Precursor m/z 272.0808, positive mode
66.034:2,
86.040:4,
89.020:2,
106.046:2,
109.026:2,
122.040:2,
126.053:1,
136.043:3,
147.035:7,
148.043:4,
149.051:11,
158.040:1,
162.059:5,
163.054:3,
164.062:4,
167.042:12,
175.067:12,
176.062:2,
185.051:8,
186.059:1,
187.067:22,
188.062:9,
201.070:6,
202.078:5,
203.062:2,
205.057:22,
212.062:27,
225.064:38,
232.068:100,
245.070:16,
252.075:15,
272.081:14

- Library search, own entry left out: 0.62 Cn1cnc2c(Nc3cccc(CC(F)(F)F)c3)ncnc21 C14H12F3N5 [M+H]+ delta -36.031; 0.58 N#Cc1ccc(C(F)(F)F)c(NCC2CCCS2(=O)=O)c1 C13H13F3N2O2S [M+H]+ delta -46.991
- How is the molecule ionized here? [M+H]+
- Neutral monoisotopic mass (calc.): 271.0733
- Possible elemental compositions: C12H9F4N3 (+1.0 ppm), C9H13N5O3S (-1.4 ppm), C7H7F2N9O (-2.4 ppm); 15 CHNOPSFCl formulas within 5 ppm
- What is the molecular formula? C12H9F4N3
- What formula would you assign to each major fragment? 252.075 C12H9F3N3+; 232.068 C12H8F2N3+; 212.062 C12H7FN3+; 188.062 C10H7FN3+; 187.067 C11H8FN2+; 185.051 C11H6FN2+; 175.067 C10H8FN2+; 149.051 C8H6FN2+
- Can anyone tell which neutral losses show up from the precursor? FH (hydrogen fluoride) to 252.075
- Unsaturation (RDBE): 8
- Elucidated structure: Fc1ccc2ncnc(NC3CC3C(F)(F)F)c2c1
- Which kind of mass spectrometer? Orbitrap ID-X
- Which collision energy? 45% (normalized)
